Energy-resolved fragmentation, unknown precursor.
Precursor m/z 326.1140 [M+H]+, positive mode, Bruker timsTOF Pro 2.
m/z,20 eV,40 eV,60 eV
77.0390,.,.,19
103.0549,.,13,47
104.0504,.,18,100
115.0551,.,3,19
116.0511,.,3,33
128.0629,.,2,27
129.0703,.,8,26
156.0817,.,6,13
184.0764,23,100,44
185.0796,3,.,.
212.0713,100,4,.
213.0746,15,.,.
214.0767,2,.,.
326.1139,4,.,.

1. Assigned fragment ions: 212.0713 C13H10NO2+; 184.0764 C12H10NO+; 156.0817 C11H10N+; 116.0511 C8H6N+; 77.0390 C6H5+
2. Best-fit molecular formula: C17H15N3O4
3. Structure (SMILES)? Cc1nonc1COC(=O)c1nc(-c2ccccc2)oc1C1CC1
